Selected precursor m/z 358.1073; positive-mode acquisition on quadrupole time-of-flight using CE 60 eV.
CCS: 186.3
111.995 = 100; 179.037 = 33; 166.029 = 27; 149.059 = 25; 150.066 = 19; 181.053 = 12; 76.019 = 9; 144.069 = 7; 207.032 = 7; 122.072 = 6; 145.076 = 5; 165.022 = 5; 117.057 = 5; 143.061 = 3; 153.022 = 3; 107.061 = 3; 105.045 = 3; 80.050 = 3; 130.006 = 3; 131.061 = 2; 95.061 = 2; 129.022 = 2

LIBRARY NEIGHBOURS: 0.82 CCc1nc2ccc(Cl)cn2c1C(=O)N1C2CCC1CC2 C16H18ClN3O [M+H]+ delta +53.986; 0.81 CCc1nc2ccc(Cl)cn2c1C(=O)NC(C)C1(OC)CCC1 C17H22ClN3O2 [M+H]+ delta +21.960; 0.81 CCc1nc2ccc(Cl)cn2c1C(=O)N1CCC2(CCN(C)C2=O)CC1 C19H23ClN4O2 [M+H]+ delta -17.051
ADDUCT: [M+H]+
CANDIDATE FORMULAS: C17H16ClN5O2 (+2.2 ppm), C12H21F2N3O3S2 (+2.2 ppm), C23H11N5 (-4.0 ppm), C15H20NO7P (+6.4 ppm); 100 CHNOPSFCl formulas within 10 ppm
FORMULA: C17H16ClN5O2
FRAGMENTS: 207.032 C10H8ClN2O+, 181.053 C9H10ClN2+, 179.037 C9H8ClN2+, 150.066 C7H8N3O+, 144.069 C9H8N2+
SMILES: CCc1nc2ccc(Cl)cn2c1C(=O)N1CCc2n[nH]c(=O)cc2C1
